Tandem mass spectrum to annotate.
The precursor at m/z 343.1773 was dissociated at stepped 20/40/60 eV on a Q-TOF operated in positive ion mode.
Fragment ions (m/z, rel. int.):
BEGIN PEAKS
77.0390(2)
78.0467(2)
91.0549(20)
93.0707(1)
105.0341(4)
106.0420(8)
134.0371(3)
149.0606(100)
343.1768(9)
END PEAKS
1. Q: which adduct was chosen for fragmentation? [M+H]+
2. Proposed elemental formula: C18H22N4O3
3. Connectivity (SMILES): C1CN(C(=O)c2cc(C)ccc2OC)CCN1c1nccc(OC)n1
